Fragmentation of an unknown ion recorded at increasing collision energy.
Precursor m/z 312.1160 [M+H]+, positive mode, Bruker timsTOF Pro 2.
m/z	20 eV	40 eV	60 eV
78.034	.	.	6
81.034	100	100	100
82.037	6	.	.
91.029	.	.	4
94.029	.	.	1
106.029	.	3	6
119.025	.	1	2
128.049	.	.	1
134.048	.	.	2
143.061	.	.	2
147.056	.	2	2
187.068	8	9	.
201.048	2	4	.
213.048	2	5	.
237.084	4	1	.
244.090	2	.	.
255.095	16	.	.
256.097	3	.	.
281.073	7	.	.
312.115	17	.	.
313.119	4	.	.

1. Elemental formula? C14H15F2N3O3
2. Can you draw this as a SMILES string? CN(Cc1ccco1)C(=O)Nc1cccc(OCC(F)F)n1
3. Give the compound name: 1-[6-(2,2-difluoroethoxy)pyridin-2-yl]-3-[(furan-2-yl)methyl]-3-methylurea
